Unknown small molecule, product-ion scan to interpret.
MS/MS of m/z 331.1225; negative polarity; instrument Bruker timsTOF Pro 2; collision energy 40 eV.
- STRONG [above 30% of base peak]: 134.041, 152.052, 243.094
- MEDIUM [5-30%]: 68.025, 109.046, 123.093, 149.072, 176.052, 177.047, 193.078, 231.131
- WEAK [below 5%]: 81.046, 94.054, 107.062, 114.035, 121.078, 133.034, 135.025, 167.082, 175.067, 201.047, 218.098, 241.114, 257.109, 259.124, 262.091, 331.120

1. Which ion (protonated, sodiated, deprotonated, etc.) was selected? [M-H]-
2. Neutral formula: C16H17FN4O3
3. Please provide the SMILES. Cc1cc(F)ccc1C(=O)NC1CC(C(=O)O)CC1n1ccnn1
